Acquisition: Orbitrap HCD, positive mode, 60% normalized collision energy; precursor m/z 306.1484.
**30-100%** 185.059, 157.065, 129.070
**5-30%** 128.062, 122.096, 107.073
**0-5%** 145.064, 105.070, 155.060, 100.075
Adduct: [M+H]+
Neutral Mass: 305.1416
Precursor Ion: C20H20NO2+
Fragments: 185.059 C12H9O2+, 157.065 C11H9O+, 145.064 C10H9O+, 129.070 C10H9+, 128.062 C10H8+, 122.096 C8H12N+, 107.073 C7H9N+
Formula: C20H19NO2
Rdbe: 12
Groups: amide; benzene ring
Smiles: Cc1ccc(C)c(NC(=O)C2=Cc3ccc(C)cc3OC=C2)c1
